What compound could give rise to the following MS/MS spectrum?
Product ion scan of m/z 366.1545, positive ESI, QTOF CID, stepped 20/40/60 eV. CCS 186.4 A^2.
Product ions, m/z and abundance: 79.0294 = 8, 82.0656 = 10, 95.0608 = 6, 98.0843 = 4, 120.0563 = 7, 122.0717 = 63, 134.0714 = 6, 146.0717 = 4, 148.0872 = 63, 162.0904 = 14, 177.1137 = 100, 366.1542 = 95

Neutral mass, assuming [M+H]+: 366.1545 - 1.0073 = 365.1472 Da.
Got 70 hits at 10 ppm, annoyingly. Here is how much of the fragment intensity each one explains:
C17H18F3N5O +2.4 ppm, 100%
C19H19N5O3 -4.3 ppm, 100%
C15H23N7S2 +4.3 ppm, 100%
C20H17F2N5 +5.5 ppm, 100%
Same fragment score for C17H18F3N5O and C19H19N5O3; reported formula C17H18F3N5O (error +2.4 ppm, RDBE 10).
Fragment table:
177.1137 C9H13N4+, loss of C8H6F3NO
148.0872 C8H10N3+, loss of C9H9F3N2O
134.0714 C7H8N3+, loss of C10H11F3N2O
122.0717 C6H8N3+, loss of C11H11F3N2O
95.0608 C5H7N2+, loss of C12H12F3N3O
82.0656 C5H8N+, loss of C12H11F3N4O
79.0294 C4H3N2+, loss of C13H16F3N3O
Each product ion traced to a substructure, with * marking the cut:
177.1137 *CN1CCN(c2cnccn2)CC1
148.0872 *CCN(CC*)c1cnccn1
95.0608 *CN1CCN(*)CC1
79.0294 *c1cnccn1
Formula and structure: C17H18F3N5O; O=C(CN1CCN(c2cnccn2)CC1)Nc1ccccc1C(F)(F)F
